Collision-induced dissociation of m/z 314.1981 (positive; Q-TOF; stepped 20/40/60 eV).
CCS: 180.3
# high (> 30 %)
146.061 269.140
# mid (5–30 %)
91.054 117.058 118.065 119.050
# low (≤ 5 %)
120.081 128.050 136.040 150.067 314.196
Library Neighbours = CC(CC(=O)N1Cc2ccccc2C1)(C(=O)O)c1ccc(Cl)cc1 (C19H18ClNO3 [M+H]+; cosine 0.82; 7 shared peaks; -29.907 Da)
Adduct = [M+H]+
Formula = C17H23N5O
Fragments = 269.140 C15H17N4O+, 146.061 C9H8NO+, 128.050 C9H6N+, 120.081 C8H10N+, 118.065 C8H8N+, 117.058 C8H7N+, 91.054 C7H7+
Diagnostic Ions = 91.054 = benzyl/tropylium
Rdbe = 9
Groups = tertiary amine, urea, benzene ring, pyrazole
Smiles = CN(C)C(CNC(=O)N1Cc2ccccc2C1)c1cnn(C)c1
Name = N-[2-(dimethylamino)-2-(1-methyl-1H-pyrazol-4-yl)ethyl]-2,3-dihydro-1H-isoindole-2-carboxamide
